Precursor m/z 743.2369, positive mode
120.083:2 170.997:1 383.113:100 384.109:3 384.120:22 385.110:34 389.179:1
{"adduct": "[2M+Na]+", "formula": "C19H21ClN2O3", "fragments": "383.113 C19H21ClN2NaO3+", "smiles": "CC(NC(=O)CNC(=O)c1ccc(OCC)cc1)c1cccc(Cl)c1", "instrument": "Bruker timsTOF Pro 2", "collision_energy": "60 eV", "ccs": "271.4"}
